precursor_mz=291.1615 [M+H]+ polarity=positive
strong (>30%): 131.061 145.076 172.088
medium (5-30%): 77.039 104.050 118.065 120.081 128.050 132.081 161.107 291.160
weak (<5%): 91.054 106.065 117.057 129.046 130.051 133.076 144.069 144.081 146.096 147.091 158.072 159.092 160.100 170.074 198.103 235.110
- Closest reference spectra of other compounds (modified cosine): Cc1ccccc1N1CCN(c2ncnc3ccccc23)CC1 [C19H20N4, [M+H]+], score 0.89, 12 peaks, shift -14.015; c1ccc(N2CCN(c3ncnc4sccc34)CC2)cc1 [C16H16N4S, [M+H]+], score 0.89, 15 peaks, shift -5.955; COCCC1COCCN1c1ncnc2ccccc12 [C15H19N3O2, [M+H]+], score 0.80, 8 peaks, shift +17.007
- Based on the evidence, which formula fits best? C18H18N4
- Precursor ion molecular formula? C18H19N4+
- Suggested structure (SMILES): c1ccc(N2CCN(c3ncnc4ccccc34)CC2)cc1
- MS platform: Bruker timsTOF Pro 2
- Collision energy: 40 eV
- Collision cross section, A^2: 170.9
